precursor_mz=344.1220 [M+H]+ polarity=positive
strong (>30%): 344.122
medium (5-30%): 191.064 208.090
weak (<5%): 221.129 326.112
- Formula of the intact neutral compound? C18H18FN3OS
- Present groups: amide; benzene ring; thiophene; imidazole; aryl fluoride
- SMILES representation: Cn1cc(-c2cccs2)nc1CCNC(=O)Cc1ccc(F)cc1
- MS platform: Orbitrap ID-X
- Collision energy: 20% (normalized)
